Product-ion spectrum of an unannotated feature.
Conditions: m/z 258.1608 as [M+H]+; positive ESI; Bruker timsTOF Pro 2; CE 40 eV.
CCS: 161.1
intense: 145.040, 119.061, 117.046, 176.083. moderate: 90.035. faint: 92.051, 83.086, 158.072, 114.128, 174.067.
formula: C15H19N3O
name: N-methyl-N-[1-(1-methylcyclopropyl)ethyl]-1H-1,3-benzodiazole-5-carboxamide
smiles: CC(N(C)C(=O)c1ccc2[nH]cnc2c1)C1(C)CC1
